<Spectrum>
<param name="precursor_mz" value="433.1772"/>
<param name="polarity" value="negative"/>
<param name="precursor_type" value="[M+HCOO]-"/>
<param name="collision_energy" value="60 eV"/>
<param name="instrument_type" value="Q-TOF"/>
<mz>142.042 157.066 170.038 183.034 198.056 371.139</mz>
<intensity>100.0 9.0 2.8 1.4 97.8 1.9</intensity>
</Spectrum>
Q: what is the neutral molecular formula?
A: C24H24N2O3
Q: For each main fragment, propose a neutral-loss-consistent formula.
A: 198.056 C12H8NO2-; 157.066 C11H9O-; 142.042 C10H6O-
Q: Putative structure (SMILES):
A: COc1ccc(C(=O)NCC2CC(=O)N(C)C2c2ccccc2)c2ccccc12
Q: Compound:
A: 4-methoxy-N-[(1-methyl-5-oxo-2-phenylpyrrolidin-3-yl)methyl]naphthalene-1-carboxamide
